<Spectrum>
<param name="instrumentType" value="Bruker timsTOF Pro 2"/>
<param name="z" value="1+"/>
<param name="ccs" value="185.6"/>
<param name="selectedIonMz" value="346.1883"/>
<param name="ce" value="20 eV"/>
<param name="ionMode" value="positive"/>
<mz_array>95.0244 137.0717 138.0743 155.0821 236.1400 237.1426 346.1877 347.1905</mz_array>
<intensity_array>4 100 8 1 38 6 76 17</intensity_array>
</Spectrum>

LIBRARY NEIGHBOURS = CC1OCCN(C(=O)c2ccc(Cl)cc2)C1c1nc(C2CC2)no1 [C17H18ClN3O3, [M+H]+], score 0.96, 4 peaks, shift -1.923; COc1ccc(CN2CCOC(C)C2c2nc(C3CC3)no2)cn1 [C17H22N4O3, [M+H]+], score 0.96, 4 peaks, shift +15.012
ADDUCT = [M+H]+
CANDIDATE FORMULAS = C12H26F3N5OS (0.0 ppm), C17H23N5O3 (+2.7 ppm), C17H26ClF2N3 (+7.8 ppm); 37 CHNOPSFCl formulas within 10 ppm
FORMULA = C17H23N5O3
FRAGMENTS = 236.1400 C12H18N3O2+; 137.0717 C7H9N2O+; 95.0244 C4H3N2O+
SMILES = CC1OCCN(C(=O)c2cn(C(C)C)cn2)C1c1nc(C2CC2)no1
